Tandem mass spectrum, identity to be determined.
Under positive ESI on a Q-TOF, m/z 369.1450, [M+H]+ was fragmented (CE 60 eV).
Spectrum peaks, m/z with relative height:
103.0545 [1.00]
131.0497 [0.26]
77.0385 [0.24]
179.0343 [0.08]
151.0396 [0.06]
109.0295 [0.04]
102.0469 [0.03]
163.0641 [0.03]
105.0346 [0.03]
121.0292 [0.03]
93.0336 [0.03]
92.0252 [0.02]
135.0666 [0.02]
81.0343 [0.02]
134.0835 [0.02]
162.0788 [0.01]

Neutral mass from [M+H]+: 369.1450 - 1.0073 = 368.1377 Da.
Mass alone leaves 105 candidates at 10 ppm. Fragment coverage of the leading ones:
C13H20N8O3S -0.5 ppm, 100%
C20H20N2O5 +1.4 ppm, 100%
C17H21FN2O6 -1.7 ppm, 100%
C15H21ClN6O3 +3.7 ppm, 100%
Tie-break: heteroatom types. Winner C20H20N2O5 (+1.4 ppm, RDBE 12); runner-up C13H20N8O3S needs more element kinds.
Breaking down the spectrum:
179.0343 C9H7O4+, loss of C11H14N2O
151.0396 C8H7O3+, loss of C12H14N2O2
131.0497 C9H7O+, loss of C11H14N2O4
103.0545 C8H7+, loss of C12H14N2O5
77.0385 C6H5+, loss of C14H16N2O5; phenyl
For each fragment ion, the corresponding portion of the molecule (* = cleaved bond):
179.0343 *C(=O)c1cccc(OCC(=O)O)c1
151.0396 *c1cccc(OCC(=O)O)c1
131.0497 *C(=O)CC(*)c1ccccc1
103.0545 *CC(*)c1ccccc1
With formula C20H20N2O5, the structure that explains the spectrum is O=C(O)COc1cccc(C(=O)N2CCNC(=O)CC2c2ccccc2)c1.
